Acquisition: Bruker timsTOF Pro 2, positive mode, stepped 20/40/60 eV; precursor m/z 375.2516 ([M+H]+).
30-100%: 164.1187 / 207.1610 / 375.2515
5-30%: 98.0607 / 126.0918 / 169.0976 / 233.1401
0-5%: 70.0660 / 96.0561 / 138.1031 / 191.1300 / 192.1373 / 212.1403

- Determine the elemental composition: C19H30N6O2
- Functional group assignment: lactam; urea
- Enter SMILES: CC1c2nnc(C3CCCC3)n2CCN1C(=O)NCCCN1CCCC1=O
